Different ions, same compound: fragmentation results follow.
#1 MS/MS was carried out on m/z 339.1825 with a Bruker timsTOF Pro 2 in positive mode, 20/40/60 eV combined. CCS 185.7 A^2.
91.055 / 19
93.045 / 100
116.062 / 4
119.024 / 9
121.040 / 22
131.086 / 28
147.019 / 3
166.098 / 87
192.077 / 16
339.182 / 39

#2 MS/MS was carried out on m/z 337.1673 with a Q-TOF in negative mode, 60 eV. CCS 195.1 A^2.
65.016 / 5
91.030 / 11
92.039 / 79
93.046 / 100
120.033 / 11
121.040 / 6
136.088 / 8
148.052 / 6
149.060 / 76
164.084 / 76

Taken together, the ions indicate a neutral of 338.1752 from 339.1825 as [M+H]+; 338.1746 from 337.1673 as [M-H]-.
What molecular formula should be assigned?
C19H22N4O2
Identify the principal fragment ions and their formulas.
from the [M+H]+ precursor, 166.098 C8H12N3O+; 131.086 C10H11+; 121.040 C6H5N2O+; 93.045 C5H5N2+; 91.055 C7H7+
Any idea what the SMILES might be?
CN(C)C(=O)c1cc(NC(=O)NC(c2ccccc2)C2CC2)ccn1
